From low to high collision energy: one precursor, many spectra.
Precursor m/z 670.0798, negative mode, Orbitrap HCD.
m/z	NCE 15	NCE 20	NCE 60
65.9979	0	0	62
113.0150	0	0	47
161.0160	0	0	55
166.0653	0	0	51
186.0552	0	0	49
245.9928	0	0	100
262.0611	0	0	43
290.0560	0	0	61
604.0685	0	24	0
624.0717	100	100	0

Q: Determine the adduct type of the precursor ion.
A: [M+HCOO]-
Q: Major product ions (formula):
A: 624.0717 C26H16ClF9N3O3-; 65.9979 C3NO-
Q: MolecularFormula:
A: C26H17ClF9N3O3
Q: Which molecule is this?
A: Afoxolaner
Q: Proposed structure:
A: C(F)(F)(F)CNC(=O)CNC(=O)c1ccc(C2=NOC(c3cc(Cl)cc(C(F)(F)F)c3)(C(F)(F)F)C2)c2ccccc12
